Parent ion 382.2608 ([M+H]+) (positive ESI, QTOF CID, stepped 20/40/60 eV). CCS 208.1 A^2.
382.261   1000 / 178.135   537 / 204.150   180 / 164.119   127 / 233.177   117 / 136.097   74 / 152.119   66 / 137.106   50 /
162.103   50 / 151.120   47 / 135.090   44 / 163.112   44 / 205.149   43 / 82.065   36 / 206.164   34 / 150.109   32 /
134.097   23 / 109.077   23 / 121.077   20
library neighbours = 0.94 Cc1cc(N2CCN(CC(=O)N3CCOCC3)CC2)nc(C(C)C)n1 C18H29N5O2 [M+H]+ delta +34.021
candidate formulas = C19H40FNOS2 (0.0 ppm), C22H31N5O (+1.7 ppm), C16H33F2N5O3 (-4.3 ppm), C16H36ClN5O3 (+7.5 ppm), C22H36FNOS (+8.8 ppm); 23 CHNOPSFCl formulas within 10 ppm
formula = C22H31N5O
groups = amide; tertiary amine; benzene ring; piperazine; pyrimidine
smiles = Cc1cc(N2CCN(CC(=O)Nc3cccc(C)c3C)CC2)nc(C(C)C)n1
